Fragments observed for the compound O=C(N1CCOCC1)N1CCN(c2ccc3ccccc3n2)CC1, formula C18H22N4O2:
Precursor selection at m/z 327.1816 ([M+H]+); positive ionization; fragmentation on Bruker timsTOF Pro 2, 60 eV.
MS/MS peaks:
| m/z | rel. int. | ion |
|---|---|---|
| 128.0502 | 100 | C9H6N+ |
| 169.0768 | 46 | C11H9N2+ |
| 70.0297 | 38 | C3H4NO+ |
| 171.0924 | 31 | C11H11N2+ |
| 144.0809 | 31 |  |
| 183.0921 | 16 | C12H11N2+ |
| 114.0555 | 14 | C5H8NO2+ |
| 170.0756 | 11 |  |
| 197.1079 | 9 | C13H13N2+ |
| 156.0818 | 9 | C11H10N+ |
| 101.0393 | 7 |  |
| 157.0848 | 7 |  |
| 182.0835 | 7 | C12H10N2+ |
| 143.0736 | 6 |  |
| 181.0764 | 5 | C12H9N2+ |
| 198.1050 | 5 | C12H12N3+ |
Ion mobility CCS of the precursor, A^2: 174.1
